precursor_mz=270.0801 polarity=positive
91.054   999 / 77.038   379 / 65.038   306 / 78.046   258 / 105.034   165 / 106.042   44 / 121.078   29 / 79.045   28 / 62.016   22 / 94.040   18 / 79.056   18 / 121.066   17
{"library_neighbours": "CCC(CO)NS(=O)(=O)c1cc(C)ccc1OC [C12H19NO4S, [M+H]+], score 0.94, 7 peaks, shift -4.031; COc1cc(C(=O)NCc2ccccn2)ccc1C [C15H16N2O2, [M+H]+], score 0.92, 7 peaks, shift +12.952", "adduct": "[M+H-H2O]+", "formula": "C12H17NO5S", "fragments": "91.054 C7H7+, 78.046 C6H6+, 77.038 C6H5+", "smiles": "OC(=O)CCCNS(=O)(=O)c1cc(C)ccc1OC", "name": "4-(2-methoxy-5-methylbenzenesulfonamido)butanoic acid", "instrument": "Bruker timsTOF Pro 2", "collision_energy": "60 eV", "ccs": "154.7"}
